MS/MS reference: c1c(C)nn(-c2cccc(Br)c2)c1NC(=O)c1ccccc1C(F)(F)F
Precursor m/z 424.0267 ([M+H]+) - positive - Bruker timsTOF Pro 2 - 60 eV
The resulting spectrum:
115.042 24
145.027 999
155.061 24
156.069 24
173.022 747
216.069 22
236.074 21
244.063 21
256.086 35
283.073 26
284.082 63
285.089 26
Ion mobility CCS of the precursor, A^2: 182.8
